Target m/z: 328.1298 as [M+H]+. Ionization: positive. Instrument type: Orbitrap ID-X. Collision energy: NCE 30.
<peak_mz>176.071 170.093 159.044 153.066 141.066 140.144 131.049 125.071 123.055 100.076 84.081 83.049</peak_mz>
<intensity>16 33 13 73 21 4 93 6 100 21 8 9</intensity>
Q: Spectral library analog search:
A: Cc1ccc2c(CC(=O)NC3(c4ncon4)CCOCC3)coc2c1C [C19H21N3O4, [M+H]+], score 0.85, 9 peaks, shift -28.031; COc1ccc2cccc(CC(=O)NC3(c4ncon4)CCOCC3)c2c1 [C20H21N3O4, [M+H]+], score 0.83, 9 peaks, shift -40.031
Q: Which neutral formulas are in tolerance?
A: C10H17N9O2S (-0.2 ppm), C17H17N3O4 (+1.9 ppm), C13H24F2NO2PS (-2.5 ppm); 22 CHNOPSFCl formulas within 5 ppm
Q: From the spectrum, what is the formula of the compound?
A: C17H17N3O4
Q: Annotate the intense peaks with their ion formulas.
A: 153.066 C7H9N2O2+, 131.049 C9H7O+, 123.055 C6H7N2O+
Q: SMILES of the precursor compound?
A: O=C(Cc1coc2ccccc12)NC1(c2ncon2)CCOCC1
